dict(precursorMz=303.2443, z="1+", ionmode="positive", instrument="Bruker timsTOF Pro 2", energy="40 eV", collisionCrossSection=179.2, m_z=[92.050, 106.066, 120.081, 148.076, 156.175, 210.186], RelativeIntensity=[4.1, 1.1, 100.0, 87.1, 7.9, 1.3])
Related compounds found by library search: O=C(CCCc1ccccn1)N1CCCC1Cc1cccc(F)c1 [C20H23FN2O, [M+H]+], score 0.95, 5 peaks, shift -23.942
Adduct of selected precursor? [M+H]+
Neutral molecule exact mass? 302.2358
Possible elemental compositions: C18H35ClO (-2.1 ppm), C19H30N2O (+4.0 ppm), C12H27FN8 (+9.1 ppm); 6 CHNOPSFCl formulas within 10 ppm
Which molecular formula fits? C19H30N2O
Fragment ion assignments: 156.175 C10H22N+, 148.076 C9H10NO+, 120.081 C8H10N+, 92.050 C6H6N+
What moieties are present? amide; pyridine
Proposed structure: N1(C(=O)CCCc2ccccn2)CCCC(C(C)(C)C)CC1
Exam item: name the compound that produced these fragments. 1-(4-tert-butylazepan-1-yl)-4-(pyridin-2-yl)butan-1-one
